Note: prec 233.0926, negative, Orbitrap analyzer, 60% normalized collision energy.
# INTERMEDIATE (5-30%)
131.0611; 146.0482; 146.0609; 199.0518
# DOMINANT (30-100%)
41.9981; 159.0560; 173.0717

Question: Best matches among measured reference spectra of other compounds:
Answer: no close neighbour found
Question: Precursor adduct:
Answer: [M-H]-
Question: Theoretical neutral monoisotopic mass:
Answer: 234.1004
Question: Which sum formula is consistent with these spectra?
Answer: C12H14N2O3
Question: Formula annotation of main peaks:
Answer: 173.0717 C10H9N2O-; 159.0560 C9H7N2O-; 146.0482 C8H6N2O-
Question: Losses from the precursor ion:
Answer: C2H4O2 (acetic acid) to 173.0717
Question: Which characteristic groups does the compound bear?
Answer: carboxylic acid, pyridine
Question: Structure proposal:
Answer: Cc1nc2onc(C)c2c(C)c1CCC(=O)O
